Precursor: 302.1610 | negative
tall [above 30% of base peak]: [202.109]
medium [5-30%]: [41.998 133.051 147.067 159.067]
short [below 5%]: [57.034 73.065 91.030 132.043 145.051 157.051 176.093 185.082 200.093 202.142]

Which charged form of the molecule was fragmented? [M-H]-. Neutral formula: C15H21N5O2. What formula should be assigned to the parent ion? C15H20N5O2-. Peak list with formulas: 202.109 C10H12N5-, 147.067 C7H7N4-, 41.998 CNO-. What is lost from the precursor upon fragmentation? C5H8O2 (a Boc group, as isobutene + CO2) to 202.109. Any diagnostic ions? 41.998 = cyanate. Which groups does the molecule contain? carbamate, piperazine, pyrimidine. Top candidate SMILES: O(C(=O)N1CCN(c2ncnc3cc[nH]c23)CC1)C(C)(C)C. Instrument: Orbitrap ID-X. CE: NCE 60%.
